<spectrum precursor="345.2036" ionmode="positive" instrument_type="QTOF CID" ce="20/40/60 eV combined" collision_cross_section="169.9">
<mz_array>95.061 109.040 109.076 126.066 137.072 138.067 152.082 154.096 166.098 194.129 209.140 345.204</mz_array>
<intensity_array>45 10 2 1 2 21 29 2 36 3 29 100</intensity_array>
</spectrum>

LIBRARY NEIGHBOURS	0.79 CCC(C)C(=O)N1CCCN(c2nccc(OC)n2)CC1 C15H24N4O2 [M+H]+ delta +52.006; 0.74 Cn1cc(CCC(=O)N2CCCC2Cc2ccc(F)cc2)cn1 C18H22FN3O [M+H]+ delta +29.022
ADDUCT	[M+H]+
NEUTRAL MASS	344.1961
FORMULA	C17H24N6O2
FRAGMENTS	209.140 C10H17N4O+; 166.098 C8H12N3O+; 152.082 C7H10N3O+; 138.067 C6H8N3O+; 95.061 C5H7N2+
SMILES	COc1ccnc(N2CCCN(C(=O)CCc3cnn(C)c3)CC2)n1
